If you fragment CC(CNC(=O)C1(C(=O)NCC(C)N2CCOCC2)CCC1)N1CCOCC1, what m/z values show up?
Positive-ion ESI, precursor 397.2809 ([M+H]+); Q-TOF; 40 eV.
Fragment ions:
128.107 : 84 C7H14NO+; 138.092 : 198 C8H12NO+; 166.087 : 30 C9H12NO2+; 171.114 : 138 C8H15N2O2+; 195.114 : 260 C10H15N2O2+; 205.134 : 30 C12H17N2O+; 223.145 : 1000 C12H19N2O2+; 310.214 : 115 C16H28N3O3+; 397.283 : 35 C20H37N4O4+
